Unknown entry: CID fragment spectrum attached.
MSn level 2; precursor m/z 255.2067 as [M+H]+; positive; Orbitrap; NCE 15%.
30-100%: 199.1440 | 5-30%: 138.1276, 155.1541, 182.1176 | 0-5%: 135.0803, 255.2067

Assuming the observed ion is [M+H]+, M is 255.2067 - 1.0073 = 254.1994 Da.
C14H26N2O2 (0.0 ppm, RDBE 3) is the single formula within the 5 ppm limit.
Interpreting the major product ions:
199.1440 C10H19N2O2+, loss of butene (C4H8)
182.1176 C10H16NO2+, loss of C4H11N
155.1541 C9H19N2+, loss of a Boc group, as isobutene + CO2 (C5H8O2)
138.1276 C9H16N+, loss of C5H11NO2
Confirmed: CC(C)(C)OC(=O)N1CCC2(CCC(N)C2)CC1 (C14H26N2O2).
